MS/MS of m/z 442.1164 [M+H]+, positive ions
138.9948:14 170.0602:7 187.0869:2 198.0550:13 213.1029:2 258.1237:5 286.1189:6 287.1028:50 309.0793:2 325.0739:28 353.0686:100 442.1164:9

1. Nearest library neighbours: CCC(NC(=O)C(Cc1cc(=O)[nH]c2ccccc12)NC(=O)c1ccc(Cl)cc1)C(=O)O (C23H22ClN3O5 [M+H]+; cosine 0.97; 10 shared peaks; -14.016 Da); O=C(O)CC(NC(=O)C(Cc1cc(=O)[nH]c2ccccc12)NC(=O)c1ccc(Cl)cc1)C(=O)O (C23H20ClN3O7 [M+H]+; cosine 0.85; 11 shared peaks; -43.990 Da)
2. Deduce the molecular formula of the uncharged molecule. C22H20ClN3O5
3. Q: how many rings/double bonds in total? 14
4. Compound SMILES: [nH]1c(=O)cc(CC(NC(=O)c2ccc(Cl)cc2)C(=O)NC(C)C(=O)O)c2ccccc12
5. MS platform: Orbitrap ID-X
6. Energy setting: NCE 20
